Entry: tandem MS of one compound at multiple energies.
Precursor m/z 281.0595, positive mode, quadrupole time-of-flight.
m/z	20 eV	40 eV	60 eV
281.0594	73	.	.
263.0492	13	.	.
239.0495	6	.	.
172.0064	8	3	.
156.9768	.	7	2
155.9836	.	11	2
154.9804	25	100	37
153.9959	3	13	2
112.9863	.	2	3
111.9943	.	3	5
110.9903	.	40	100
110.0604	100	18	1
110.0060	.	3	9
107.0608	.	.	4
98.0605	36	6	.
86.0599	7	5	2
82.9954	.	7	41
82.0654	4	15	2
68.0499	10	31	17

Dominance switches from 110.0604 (C6H8NO+) to 110.9903 (C5H3OS+) across the collision energy range.
Adduct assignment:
[M+H]+
Which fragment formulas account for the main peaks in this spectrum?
263.0492 C12H11N2O3S+; 154.9804 C6H3O3S+; 153.9959 C6H4NO2S+; 110.9903 C5H3OS+; 110.0604 C6H8NO+; 98.0605 C5H8NO+; 82.9954 C4H3S+; 82.0654 C5H8N+
Composition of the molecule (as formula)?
C12H12N2O4S
Which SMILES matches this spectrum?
Cc1noc(C)c1CNC(=O)c1ccc(C(=O)O)s1
